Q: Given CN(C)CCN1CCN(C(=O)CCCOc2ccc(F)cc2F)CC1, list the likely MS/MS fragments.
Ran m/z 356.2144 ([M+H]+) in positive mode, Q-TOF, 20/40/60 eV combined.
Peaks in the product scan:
311.157 100 C16H21F2N2O2+
356.215 87 C18H28F2N3O2+
113.108 33 C6H13N2+
72.082 14 C4H10N+
268.115 11 C14H16F2NO2+
84.082 3 C5H10N+
157.047 3 C8H7F2O+
143.031 3 C7H5F2O+
199.057 2 C10H9F2O2+
